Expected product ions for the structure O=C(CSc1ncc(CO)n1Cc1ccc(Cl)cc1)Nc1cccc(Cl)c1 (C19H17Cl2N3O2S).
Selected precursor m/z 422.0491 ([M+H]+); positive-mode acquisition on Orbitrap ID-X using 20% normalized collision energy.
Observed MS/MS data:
Dominant, above 30% of base peak	422.0489 [C19H18Cl2N3O2S+] 295.0304 [C13H12ClN2O2S+] 280.0309 [C12H11ClN3OS+] 125.0152 [C7H6Cl+]
Intermediate, 5-30%	404.0385 [C19H16Cl2N3OS+] 392.0382 [C18H16Cl2N3OS+] 265.0196 [C12H10ClN2OS+] 153.0116 [C6H5N2OS+] 127.0323 [C5H7N2S+]
Minor, below 5%	277.0198 [C13H10ClN2OS+] 171.0221 [C6H7N2O2S+]
